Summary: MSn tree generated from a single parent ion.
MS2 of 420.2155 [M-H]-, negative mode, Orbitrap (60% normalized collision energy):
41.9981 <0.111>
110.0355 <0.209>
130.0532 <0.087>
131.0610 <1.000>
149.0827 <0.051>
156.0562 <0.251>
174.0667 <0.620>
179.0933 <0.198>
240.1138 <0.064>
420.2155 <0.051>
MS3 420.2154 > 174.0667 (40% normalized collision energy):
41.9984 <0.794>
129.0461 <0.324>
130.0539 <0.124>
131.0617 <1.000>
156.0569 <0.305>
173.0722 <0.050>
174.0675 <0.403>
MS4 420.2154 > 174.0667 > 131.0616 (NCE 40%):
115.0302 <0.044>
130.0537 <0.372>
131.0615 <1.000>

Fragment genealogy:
C22H26N7O2- -(C13H18N4O)-> C9H8N3O- -(CHNO)-> C8H7N2-
Neutral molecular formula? C22H27N7O2
Connectivity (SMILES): Cc1nc2c(C(=O)NC3CCCN(c4cc(N5CCOCC5)ncn4)C3)cccc2[nH]1
